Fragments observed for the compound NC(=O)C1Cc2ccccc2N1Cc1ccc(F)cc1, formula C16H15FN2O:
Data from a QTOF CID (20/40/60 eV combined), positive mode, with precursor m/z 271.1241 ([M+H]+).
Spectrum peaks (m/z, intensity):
<mz>83.031 109.046 118.066 226.104 271.125</mz>
<int>11 100 9 37 3</int>
